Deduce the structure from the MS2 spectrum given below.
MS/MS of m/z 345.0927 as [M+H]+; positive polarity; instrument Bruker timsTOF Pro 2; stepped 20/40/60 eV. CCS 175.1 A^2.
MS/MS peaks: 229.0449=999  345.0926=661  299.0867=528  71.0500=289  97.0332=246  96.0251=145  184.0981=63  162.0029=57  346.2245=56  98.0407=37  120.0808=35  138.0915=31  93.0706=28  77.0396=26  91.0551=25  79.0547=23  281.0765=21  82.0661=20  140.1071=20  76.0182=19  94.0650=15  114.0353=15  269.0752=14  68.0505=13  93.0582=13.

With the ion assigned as [M+H]+, the free molecule has mass 345.0927 - 1.0073 = 344.0854.
Even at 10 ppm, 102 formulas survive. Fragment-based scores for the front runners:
C13H15F2N4O3P +1.3 ppm, 98%
C12H11F3N6O3 +2.8 ppm, 98%
C14H17FN2O5S +3.5 ppm, 98%
Explained-intensity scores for C14H17FN2O5S and C12H11F3N6O3 are indistinguishable; the molecular formula is C14H17FN2O5S (+3.5 ppm, RDBE 7).
Taking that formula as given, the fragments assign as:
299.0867 C13H16FN2O3S+, loss of formic acid (or H2O + CO) (CH2O2)
229.0449 C9H10FN2O2S+, loss of C5H8O3
162.0029 C5H5FNO2S+, loss of C9H13NO3
96.0251 C5H3FN+, loss of C9H15NO5S
71.0500 C4H7O+, loss of C10H11FN2O4S
Rough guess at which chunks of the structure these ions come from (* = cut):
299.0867 *C1C(C2CCCO2)CCN1S(=O)(=O)c1cncc(F)c1
229.0449 *C1CCN(S(=O)(=O)c2cncc(F)c2)C1*
162.0029 *S(=O)(=O)c1cncc(F)c1
96.0251 *c1cncc(F)c1
Best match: O=C(O)C1C(C2CCCO2)CCN1S(=O)(=O)c1cncc(F)c1 [C14H17FN2O5S]
